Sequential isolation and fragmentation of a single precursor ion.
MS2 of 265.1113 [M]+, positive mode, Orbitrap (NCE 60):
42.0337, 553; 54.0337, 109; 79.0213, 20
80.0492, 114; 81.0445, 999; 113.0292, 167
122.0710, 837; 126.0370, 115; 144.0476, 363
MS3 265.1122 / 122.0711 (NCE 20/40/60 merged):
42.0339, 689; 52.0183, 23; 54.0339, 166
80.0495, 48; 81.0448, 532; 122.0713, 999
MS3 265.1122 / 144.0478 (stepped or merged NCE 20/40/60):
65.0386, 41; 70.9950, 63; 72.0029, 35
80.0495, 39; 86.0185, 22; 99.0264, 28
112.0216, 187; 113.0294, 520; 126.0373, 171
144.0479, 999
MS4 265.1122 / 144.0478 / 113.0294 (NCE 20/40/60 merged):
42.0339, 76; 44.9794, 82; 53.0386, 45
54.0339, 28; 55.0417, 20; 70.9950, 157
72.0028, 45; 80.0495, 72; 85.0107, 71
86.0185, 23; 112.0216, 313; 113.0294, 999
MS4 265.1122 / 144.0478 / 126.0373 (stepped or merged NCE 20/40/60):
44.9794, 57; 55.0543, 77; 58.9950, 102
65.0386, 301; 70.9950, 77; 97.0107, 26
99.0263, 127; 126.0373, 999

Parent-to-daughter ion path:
C12H17N4OS+, minus C6H9NOS gives C6H8N3+
C12H17N4OS+, minus C6H7N3 gives C6H10NOS+, minus CH3O gives C5H7NS+
C12H17N4OS+, minus C6H7N3 gives C6H10NOS+, minus H2O gives C6H8NS+
Question: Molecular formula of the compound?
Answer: C12H17N4OS+
Question: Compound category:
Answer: Organoheterocyclic compounds > Diazines > Pyrimidines and pyrimidine derivatives
Question: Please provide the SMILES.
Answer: Cc1ncc(C[n+]2csc(CCO)c2C)c(N)n1
Question: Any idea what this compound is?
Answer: thiamine
